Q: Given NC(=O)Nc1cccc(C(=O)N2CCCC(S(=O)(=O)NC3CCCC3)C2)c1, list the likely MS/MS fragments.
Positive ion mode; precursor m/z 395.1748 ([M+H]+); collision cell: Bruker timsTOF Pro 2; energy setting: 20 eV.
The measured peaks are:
163.051:100[C8H7N2O2+] 310.086:78[C13H16N3O4S+] 395.175:65[C18H27N4O4S+] 246.124:40[C13H16N3O2+] 327.112:24[C13H19N4O4S+] 352.169:7[C17H26N3O3S+] 146.024:6[C8H4NO2+] 378.149:5[C18H24N3O4S+] 267.079:3[C12H15N2O3S+] 293.059:3[C13H13N2O4S+] 229.098:2[C13H13N2O2+]
CCS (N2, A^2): 195.2
